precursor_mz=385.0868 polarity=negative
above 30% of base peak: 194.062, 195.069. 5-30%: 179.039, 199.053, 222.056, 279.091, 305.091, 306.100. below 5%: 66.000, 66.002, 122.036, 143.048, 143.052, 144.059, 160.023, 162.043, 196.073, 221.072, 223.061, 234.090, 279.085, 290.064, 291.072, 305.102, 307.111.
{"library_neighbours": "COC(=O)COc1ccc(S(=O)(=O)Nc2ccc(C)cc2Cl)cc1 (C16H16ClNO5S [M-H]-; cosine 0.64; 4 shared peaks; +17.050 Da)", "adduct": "[M-H]-", "neutral_mass": "386.0936", "candidate_formulas": "C19H18N2O5S (+1.1 ppm), C14H13F3N6O4 (-2.5 ppm), C17H20FO7P (+2.6 ppm), C17H15ClF4N4 (+5.0 ppm); 180 CHNOPSFCl formulas within 10 ppm", "formula": "C19H18N2O5S", "precursor_ion": "C19H17N2O5S-", "fragments": "199.053 C11H7N2O2-", "groups": "imide; methoxy; aniline nitrogen; sulfonamide; benzene ring", "smiles": "COc1ccc(S(=O)(=O)Nc2cccc3c2C(=O)N(C2CC2)C3=O)cc1C", "instrument": "Bruker timsTOF Pro 2", "collision_energy": "60 eV", "ccs": "194.3"}
